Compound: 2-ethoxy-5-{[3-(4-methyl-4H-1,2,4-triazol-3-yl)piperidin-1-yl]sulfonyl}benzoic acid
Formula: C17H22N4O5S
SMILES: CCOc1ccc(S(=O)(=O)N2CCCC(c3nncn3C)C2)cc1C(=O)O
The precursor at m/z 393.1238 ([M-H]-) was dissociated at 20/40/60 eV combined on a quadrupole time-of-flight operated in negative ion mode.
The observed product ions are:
- 393.122;0.05 "C17H21N4O5S-"
- 349.134;1.00 "C16H21N4O3S-"
- 321.102;0.07 "C14H17N4O3S-"
- 185.028;0.27 "C8H9O3S-"
- 155.989;0.04
- 141.002;0.06 "C6H5O2S-"
- 136.088;0.24 "C7H10N3-"
- 134.073;0.04 "C7H8N3-"
- 121.065;0.14 "C8H9O-"
- 108.022;0.07
- 92.027;0.05
- 81.047;0.12 "C4H5N2-"
CCS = 187.4
